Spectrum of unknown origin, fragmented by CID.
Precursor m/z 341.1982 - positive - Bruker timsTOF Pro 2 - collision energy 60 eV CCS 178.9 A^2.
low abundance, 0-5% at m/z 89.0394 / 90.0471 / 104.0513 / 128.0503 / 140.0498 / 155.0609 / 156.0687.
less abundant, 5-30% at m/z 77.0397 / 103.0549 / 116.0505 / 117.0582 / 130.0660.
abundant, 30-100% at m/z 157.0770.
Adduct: [M+H]+
Neutral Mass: 340.1899
Precursor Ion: C19H25N4O2+
Fragments: 157.0770 C10H9N2+, 156.0687 C10H8N2+, 130.0660 C9H8N+, 128.0503 C9H6N+, 117.0582 C8H7N+, 116.0505 C8H6N+, 77.0397 C6H5+
Diagnostic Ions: 77.0397 = phenyl
Formula: C19H24N4O2
Rdbe: 10
Groups: amide, tertiary amine, benzene ring, morpholine, pyrrolidine, pyrazole
Smiles: O=C(C1CCCN1Cc1ccn(-c2ccccc2)n1)N1CCOCC1
